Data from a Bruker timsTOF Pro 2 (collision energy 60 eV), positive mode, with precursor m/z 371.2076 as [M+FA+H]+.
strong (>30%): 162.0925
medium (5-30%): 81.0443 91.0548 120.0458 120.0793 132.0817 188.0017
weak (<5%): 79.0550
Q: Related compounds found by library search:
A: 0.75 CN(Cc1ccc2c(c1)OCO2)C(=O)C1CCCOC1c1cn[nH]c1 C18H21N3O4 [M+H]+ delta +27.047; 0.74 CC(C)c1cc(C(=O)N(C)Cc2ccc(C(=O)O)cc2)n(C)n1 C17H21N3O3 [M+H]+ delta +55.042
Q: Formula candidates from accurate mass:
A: C15H29FO6 (+0.1 ppm), C19H24N4O (-0.5 ppm), C19H32S2 (+0.9 ppm), C14H24F4N4 (+3.5 ppm), C18H28O5 (+3.6 ppm); 23 CHNOPSFCl formulas within 10 ppm
Q: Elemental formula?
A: C19H24N4O
Q: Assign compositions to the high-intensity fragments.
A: 162.0925 C10H12NO+; 132.0817 C9H10N+; 120.0793 C8H10N+
Q: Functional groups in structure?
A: amide; pyrimidine
Q: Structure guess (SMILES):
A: Cc1ccnc(C(NC(=O)c2cc(C)n(C3CC3)c2C)C2CC2)n1
